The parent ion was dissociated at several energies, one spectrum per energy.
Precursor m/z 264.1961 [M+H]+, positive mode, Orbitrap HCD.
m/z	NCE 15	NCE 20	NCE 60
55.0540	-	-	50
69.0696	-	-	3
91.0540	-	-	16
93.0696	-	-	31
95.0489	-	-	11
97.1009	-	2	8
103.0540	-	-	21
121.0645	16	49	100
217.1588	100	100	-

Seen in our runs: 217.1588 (C15H21O+) tops the low-energy scan, 121.0645 (C8H9O+) tops the high-energy scan.
FRAGMENTS	217.1588 C15H21O+; 121.0645 C8H9O+; 103.0540 C8H7+; 95.0489 C6H7O+; 93.0696 C7H9+; 91.0540 C7H7+; 55.0540 C4H7+
FORMULA	C16H25NO2
SMILES	C(CN)C(O)c1cccc(OCC2CCCCC2)c1
NAME	Emixustat
